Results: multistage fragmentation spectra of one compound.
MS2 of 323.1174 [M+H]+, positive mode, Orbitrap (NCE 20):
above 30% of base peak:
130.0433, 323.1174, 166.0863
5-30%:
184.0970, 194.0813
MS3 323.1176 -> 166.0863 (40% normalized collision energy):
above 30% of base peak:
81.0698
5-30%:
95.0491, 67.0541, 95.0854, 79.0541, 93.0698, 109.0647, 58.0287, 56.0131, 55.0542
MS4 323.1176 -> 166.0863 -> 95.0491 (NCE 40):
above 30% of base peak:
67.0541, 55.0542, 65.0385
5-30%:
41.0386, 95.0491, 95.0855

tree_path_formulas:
C14H19N4O3S+ -(C5H7N3OS)-> C9H12NO2+ -(C3H5NO)-> C6H7O+
Formula: C14H18N4O3S
Smiles: CCc1nnc(NC(=O)CN2C(=O)C3CCCCC3C2=O)s1
